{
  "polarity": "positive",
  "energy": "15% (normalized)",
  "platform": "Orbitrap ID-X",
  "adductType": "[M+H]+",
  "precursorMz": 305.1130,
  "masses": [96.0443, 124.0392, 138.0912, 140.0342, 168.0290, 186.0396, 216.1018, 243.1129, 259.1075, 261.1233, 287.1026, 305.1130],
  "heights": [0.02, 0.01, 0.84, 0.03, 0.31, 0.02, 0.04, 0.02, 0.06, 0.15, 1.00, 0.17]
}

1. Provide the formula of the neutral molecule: C15H16N2O5
2. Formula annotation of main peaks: 287.1026 C15H15N2O4+; 261.1233 C14H17N2O3+; 259.1075 C14H15N2O3+; 168.0290 C7H6NO4+; 138.0912 C8H12NO+
3. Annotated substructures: carboxylic acid; amide; benzene ring
4. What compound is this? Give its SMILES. c1(NC(=O)CCc2ocnc2C(=O)O)ccc(OCC)cc1
